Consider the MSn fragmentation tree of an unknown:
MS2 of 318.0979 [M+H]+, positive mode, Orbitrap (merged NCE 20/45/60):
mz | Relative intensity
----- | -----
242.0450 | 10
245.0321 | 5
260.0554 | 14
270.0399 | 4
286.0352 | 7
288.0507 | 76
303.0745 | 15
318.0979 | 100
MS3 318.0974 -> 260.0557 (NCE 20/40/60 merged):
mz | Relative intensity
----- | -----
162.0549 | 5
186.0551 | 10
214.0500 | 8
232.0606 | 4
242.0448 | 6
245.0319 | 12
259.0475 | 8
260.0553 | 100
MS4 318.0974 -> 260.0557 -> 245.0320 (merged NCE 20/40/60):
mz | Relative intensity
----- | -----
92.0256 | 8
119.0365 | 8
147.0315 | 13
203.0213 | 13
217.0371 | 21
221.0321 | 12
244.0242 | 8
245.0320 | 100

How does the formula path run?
C16H16NO6+ -(C3H6O)-> C13H10NO5+ -(CH3)-> C12H7NO5+
What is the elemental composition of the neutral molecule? C16H15NO6
NP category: Alkaloids; Anthranilic acid alkaloids
2D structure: COc1c(O)ccc2c(=O)c3c(O)cc(O)c(OC)c3n(C)c12
Identified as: buxifoliadine-H
